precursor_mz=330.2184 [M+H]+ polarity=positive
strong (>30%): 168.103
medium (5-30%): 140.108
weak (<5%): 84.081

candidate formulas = C19H27N3O2 (+2.4 ppm), C18H32ClNO2 (-3.1 ppm), C14H27F4N3O (+6.4 ppm); 20 CHNOPSFCl formulas within 10 ppm
formula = C19H27N3O2
diagnostic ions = 84.081 = tetrahydropyridinium (piperidine type)
smiles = CCC(=O)N1CCCCC1C(=O)N1CCN(C)c2ccccc2C1
instrument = Bruker timsTOF Pro 2
collision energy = 20 eV
ccs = 174.5
